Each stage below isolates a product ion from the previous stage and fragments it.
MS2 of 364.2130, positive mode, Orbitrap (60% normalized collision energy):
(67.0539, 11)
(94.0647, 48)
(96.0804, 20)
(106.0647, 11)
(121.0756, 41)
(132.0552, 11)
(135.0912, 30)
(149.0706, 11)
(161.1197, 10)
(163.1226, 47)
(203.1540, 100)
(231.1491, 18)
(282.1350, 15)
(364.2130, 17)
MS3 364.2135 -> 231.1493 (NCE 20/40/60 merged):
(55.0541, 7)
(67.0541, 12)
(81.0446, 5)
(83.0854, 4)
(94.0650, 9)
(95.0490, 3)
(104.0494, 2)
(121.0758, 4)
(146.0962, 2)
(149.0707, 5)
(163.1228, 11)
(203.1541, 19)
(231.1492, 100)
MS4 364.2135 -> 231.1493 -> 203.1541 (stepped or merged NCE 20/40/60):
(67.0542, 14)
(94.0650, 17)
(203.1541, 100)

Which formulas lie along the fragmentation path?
C21H26N5O+ -(C7H7N3)-> C14H19N2O+ -(CO)-> C13H19N2+
Q: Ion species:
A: [M+H]+
Q: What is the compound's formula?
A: C21H25N5O
Q: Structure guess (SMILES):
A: c12ccc(NC(=O)C3CCn4c(cnc4C4CCCCC4)C3)cc1cn[nH]2
